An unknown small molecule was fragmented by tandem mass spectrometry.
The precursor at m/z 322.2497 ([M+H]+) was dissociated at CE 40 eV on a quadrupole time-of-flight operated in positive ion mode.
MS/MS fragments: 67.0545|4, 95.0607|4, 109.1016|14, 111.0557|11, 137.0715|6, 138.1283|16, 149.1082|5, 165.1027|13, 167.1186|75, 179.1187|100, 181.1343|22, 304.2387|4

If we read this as [M+H]+, the neutral should be 322.2497 - 1.0073 = 321.2424 Da.
The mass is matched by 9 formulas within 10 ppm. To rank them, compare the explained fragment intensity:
C18H31N3O2 +2.5 ppm, 100%
C13H32ClN7 +5.1 ppm, 36%
C11H28FN9O +7.3 ppm, 14%
C11H31N9S +0.3 ppm, 12%
Since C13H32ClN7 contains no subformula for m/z 167.1186, and C18H31N3O2 yields C9H15N2O+, the latter is preferred.
Most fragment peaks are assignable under C18H31N3O2, so it is kept (+2.5 ppm, RDBE 5).
Explained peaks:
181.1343 C10H17N2O+, loss of C8H15NO
179.1187 C10H15N2O+, loss of C8H17NO
167.1186 C9H15N2O+, loss of C9H17NO
165.1027 C9H13N2O+, loss of C9H19NO
149.1082 C9H13N2+, loss of C9H19NO2
138.1283 C9H16N+, loss of C9H16N2O2
137.0715 C7H9N2O+, loss of C11H23NO
111.0557 C5H7N2O+, loss of C13H25NO
109.1016 C8H13+, loss of C10H19N3O2
Fragmentation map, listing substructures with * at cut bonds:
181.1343 *CC1CCCOC1c1nccn1C
179.1187 *CC1CCCOC1c1nccn1C
167.1186 *C1CCCOC1c1nccn1C
165.1027 *C1CCCOC1c1nccn1C
Thus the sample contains 1-[({[(2R,3S)-2-(1-methyl-1H-imidazol-2-yl)oxan-3-yl]methyl}amino)methyl]cycloheptan-1-ol (C18H31N3O2), drawn as Cn1ccnc1C1OCCCC1CNCC1(O)CCCCCC1.
Isomeric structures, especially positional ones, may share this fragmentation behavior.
